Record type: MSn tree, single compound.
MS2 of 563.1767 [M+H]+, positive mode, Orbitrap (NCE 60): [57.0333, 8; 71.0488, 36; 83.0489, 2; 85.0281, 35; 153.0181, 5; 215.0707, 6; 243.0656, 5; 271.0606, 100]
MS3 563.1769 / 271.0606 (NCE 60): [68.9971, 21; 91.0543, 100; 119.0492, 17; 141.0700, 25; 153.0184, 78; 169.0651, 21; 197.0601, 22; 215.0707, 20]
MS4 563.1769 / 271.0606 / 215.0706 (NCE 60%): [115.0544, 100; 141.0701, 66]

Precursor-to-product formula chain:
C27H31O13+, minus C12H20O8 gives C15H11O5+, minus C2O2 gives C13H11O3+
Q: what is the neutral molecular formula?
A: C27H30O13
Q: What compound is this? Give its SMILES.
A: CC1OC(Oc2ccc(-c3coc4cc(OC5OC(C)C(O)C(O)C5O)cc(O)c4c3=O)cc2)C(O)C(O)C1O
Q: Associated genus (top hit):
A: Streptomyces
